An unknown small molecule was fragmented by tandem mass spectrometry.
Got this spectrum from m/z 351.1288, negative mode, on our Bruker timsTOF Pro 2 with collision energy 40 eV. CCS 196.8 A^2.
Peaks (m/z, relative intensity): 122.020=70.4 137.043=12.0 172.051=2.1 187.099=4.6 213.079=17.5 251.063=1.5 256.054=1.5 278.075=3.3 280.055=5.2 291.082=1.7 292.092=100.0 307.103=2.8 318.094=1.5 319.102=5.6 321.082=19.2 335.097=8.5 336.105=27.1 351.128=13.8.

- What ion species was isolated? [M-H]-
- Based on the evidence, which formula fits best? C19H20N4OS
- Proposed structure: CSc1ccc(C)c(C(=O)Nc2ccc(-n3nc(C)cc3C)nc2)c1
